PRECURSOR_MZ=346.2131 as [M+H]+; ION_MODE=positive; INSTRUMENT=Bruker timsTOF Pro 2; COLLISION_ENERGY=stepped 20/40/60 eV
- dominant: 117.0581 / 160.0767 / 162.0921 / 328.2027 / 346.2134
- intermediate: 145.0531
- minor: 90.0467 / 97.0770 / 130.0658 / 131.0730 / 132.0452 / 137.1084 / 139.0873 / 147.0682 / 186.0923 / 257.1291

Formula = C19H27N3O3
Name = 1-[4-(2-hydroxy-2-methylpropyl)piperazin-1-yl]-2-(5-methoxy-1H-indol-1-yl)ethan-1-one
Smiles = COc1ccc2c(ccn2CC(=O)N2CCN(CC(C)(C)O)CC2)c1
